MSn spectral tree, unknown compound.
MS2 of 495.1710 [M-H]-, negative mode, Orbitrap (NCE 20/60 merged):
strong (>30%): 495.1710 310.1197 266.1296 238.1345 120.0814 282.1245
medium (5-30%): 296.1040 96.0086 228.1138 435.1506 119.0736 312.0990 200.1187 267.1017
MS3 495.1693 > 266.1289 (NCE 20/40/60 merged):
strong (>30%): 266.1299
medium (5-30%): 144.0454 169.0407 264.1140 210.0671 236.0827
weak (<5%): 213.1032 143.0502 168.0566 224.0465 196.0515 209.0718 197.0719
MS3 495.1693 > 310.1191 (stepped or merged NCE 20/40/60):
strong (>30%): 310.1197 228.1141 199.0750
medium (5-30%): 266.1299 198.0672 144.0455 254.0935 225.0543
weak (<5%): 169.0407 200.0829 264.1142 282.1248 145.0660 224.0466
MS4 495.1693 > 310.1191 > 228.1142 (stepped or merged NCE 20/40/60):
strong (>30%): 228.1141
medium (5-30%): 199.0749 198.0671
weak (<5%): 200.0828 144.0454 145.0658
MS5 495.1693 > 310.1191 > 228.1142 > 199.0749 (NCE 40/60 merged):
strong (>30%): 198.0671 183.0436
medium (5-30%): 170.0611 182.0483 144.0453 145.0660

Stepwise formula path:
C25H27N4O5S- -(C9H11NO4S)-> C16H16N3O-
C25H27N4O5S- -(C8H11NO2S)-> C17H16N3O3- -(C4H2O2)-> C13H14N3O- -(C2H5)-> C11H9N3O-
What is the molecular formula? C25H28N4O5S. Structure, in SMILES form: CCCc1nn2c(c1-c1ccc(OC)c(S(=O)(=O)Nc3ccc(CC)cc3)c1)NC(=O)CCC2=O.
